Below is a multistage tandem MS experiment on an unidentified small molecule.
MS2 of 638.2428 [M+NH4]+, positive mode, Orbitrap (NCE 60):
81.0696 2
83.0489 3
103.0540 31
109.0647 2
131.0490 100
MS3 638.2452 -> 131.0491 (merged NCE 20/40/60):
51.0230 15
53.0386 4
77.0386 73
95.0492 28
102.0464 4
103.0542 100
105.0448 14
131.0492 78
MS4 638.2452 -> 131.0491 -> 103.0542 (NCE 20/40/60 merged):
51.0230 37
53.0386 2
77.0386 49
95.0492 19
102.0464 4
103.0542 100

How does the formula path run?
C30H40NO14+ -(C21H33NO13)-> C9H7O+ -(CO)-> C8H7+
formula	C30H36O14
class	Lipids and lipid-like molecules > Prenol lipids > Terpene glycosides
smiles	CC1OC(OC23C=COC(OC4OC(CO)C(O)C(O)C4O)C2C(C)=CC3=O)C(OC(=O)C=Cc2ccccc2)C(O)C1O
